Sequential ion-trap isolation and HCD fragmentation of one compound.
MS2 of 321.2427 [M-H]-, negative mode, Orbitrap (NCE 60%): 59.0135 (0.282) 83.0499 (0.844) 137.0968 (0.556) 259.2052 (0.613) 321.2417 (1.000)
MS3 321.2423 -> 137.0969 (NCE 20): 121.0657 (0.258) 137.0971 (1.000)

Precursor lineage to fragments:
C20H33O3- -(C11H20O2)-> C9H13O-
Formula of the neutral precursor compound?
C20H34O3
Elucidated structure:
C=C1CCC2C(C)(C)CC(O)CC2(C)C1CCC(C)CC(=O)O
